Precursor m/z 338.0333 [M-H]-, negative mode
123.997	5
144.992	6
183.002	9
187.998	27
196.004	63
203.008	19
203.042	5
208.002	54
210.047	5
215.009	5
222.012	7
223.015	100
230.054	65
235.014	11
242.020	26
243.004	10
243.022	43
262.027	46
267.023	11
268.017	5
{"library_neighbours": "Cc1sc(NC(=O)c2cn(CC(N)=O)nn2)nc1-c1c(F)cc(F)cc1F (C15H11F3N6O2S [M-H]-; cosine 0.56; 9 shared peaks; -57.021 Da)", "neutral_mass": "339.0402", "formula": "C13H8F3N5OS", "precursor_ion": "C13H7F3N5OS-", "smiles": "Cc1sc(NC(=O)c2c[nH]nn2)nc1-c1c(F)cc(F)cc1F", "instrument": "Bruker timsTOF Pro 2", "collision_energy": "40 eV", "ccs": "175.5"}
